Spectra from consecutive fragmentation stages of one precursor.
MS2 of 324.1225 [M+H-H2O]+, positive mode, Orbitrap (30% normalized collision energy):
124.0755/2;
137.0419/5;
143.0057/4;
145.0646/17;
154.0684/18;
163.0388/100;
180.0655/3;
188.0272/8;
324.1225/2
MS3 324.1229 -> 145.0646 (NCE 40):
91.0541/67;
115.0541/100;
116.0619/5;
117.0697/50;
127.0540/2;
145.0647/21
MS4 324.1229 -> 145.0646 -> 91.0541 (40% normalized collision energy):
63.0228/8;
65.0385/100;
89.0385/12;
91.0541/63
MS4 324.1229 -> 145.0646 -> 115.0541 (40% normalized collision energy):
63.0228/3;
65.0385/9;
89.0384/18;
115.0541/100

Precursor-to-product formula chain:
C19H18NO4+ -(C9H9NO3)-> C10H9O+ -(C3H2O)-> C7H7+
C19H18NO4+ -(C9H9NO3)-> C10H9O+ -(CH2O)-> C9H7+
Formula	C19H19NO5
Smiles	COC(=O)c1ccc(C(=O)NCC2(O)CCOc3ccccc32)cc1
